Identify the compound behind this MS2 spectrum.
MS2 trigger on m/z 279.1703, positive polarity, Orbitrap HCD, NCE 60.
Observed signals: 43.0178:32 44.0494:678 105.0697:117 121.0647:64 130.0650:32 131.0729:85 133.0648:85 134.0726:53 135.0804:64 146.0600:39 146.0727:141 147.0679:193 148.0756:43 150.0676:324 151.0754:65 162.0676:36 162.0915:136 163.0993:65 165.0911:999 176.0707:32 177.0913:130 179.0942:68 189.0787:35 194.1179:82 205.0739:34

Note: [M+H]+ assumed; M = 279.1703 - 1.0073 = 278.1630 Da.
My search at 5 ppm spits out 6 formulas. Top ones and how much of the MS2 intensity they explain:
C15H22N2O3 -0.1 ppm, 100%
C8H22N8OS -2.5 ppm, 23%
C10H23ClN6O +3.0 ppm, 57%
C9H23N6O2P +3.6 ppm, 67%
C12H23FN2O4 -4.2 ppm, 20%
m/z 205.0739 fits C15H22N2O3 (as C11H11NO3+) and rules out C9H23N6O2P.
On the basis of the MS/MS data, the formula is C15H22N2O3 (-0.1 ppm; 6 rings and double bonds).
Product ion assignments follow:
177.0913 C11H13O2+, loss of C4H10N2O
165.0911 C10H13O2+, loss of C5H10N2O
162.0915 C10H12NO+, loss of C5H11NO2
150.0676 C9H10O2+, loss of C6H13N2O
147.0679 C9H9NO+, loss of C6H14NO2
146.0727 C10H10O+, loss of C5H13N2O2
133.0648 C9H9O+, loss of C6H14N2O2
105.0697 C8H9+, loss of C7H14N2O3
44.0494 C2H6N+, loss of C13H17NO3
ID: CNCCC(=O)N1CCc2cc(OC)c(OC)cc2C1  FORMULA: C15H22N2O3
